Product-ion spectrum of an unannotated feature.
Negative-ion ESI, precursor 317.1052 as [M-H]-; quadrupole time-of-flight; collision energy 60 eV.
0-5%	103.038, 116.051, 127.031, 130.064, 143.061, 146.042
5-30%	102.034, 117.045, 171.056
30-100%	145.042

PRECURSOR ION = C18H13N4O2-
FRAGMENTS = 171.056 C10H7N2O-, 145.042 C8H5N2O-, 127.031 C8H3N2-, 117.045 C7H5N2-
FORMULA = C18H14N4O2
SMILES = Cc1cc2cc(NC(=O)c3n[nH]c(=O)c4ccccc34)ccc2[nH]1
